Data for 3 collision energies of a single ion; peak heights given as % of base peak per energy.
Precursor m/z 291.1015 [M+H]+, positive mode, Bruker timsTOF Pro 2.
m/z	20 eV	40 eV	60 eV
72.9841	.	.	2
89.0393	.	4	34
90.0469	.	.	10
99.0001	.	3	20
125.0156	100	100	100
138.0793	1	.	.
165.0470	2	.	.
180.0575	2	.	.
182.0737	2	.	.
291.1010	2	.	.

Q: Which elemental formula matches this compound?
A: C14H15ClN4O
Q: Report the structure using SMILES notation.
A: C1(N(Cc2ccc(Cl)cc2)C(=O)c2n[nH]nc2C)CC1
Q: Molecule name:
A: N-[(4-chlorophenyl)methyl]-N-cyclopropyl-5-methyl-2H-1,2,3-triazole-4-carboxamide
